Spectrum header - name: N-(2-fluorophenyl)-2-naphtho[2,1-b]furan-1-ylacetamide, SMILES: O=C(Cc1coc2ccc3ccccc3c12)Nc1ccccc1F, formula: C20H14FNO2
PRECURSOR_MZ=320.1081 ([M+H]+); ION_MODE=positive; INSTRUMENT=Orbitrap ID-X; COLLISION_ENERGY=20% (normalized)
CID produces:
m/z 112.0555 intensidad 0.50 C6H7FN+
m/z 181.0646 intensidad 1.00 C13H9O+
m/z 183.0795 intensidad 0.09 C13H11O+
m/z 209.0594 intensidad 0.22 C14H9O2+
m/z 247.0050 intensidad 0.04
m/z 320.1082 intensidad 0.32 C20H15FNO2+
